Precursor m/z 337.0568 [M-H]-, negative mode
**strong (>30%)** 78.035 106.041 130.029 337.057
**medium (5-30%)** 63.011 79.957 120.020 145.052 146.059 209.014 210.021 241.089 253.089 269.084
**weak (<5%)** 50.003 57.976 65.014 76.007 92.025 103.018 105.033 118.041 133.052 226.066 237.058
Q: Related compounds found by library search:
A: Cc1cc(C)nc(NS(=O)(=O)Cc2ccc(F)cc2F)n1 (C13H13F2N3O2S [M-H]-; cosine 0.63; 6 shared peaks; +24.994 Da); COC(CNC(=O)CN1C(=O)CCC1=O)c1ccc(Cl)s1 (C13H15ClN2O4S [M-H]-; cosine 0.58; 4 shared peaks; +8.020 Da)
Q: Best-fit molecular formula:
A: C14H12F2N4O2S
Q: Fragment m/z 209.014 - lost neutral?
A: C7H6F2
Q: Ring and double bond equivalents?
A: 10
Q: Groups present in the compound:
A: sulfonamide; benzene ring; pyrazole; pyrimidine; aryl fluoride
Q: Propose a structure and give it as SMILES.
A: Cc1cc2ncc(NS(=O)(=O)Cc3cc(F)ccc3F)cn2n1
Q: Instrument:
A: Orbitrap ID-X, MSn scans merged into one pseudo-MS2
Q: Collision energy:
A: stepped or merged NCE 20/30/40/45/60
